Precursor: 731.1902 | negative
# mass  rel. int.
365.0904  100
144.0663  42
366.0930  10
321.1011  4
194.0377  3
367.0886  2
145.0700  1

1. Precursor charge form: [2M-H]-
2. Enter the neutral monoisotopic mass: 366.0982
3. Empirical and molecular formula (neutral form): C17H19ClN2O5
4. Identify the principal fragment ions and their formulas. 365.0904 C17H18ClN2O5-, 321.1011 C16H18ClN2O3-, 144.0663 C6H10NO3-
5. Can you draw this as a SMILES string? O=C(O)CC1CN(C(=O)C2CCN(c3ccc(Cl)cc3)C2=O)CCO1
6. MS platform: Bruker timsTOF Pro 2
7. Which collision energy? stepped 20/40/60 eV
8. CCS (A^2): 251.6
